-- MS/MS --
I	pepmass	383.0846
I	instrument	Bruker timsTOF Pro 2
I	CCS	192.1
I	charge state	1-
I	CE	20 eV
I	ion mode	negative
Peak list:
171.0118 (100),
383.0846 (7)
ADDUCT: [M+Cl]-
FORMULA: C17H20N2O4S
FRAGMENTS: 171.0118 C7H7O3S-
RDBE: 9
SMILES: CS(=O)(=O)c1ccc(OCCNC(=O)C2(C#N)CC3(CC3)C2)cc1
